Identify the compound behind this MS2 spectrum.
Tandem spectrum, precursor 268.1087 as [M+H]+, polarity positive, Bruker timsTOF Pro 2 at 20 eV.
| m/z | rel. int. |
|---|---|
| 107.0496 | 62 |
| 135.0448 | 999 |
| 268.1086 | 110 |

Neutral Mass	267.1008
Precursor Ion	C15H14N3O2+
Fragments	135.0448 C8H7O2+; 107.0496 C7H7O+
Formula	C15H13N3O2
Rdbe	11
Groups	carboxylic acid; nitrile; benzene ring; pyridine
Smiles	O=C(O)c1ccc(CN(C)c2ccc(C#N)cn2)cc1
